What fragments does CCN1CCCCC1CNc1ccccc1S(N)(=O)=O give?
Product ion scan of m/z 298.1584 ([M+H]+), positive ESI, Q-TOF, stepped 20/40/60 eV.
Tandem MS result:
72.082:6 "C4H10N+";84.082:4 "C5H10N+";98.097:4 "C6H12N+";112.113:6 "C7H14N+";126.129:100 "C8H16N+";298.159:61 "C14H24N3O2S+"
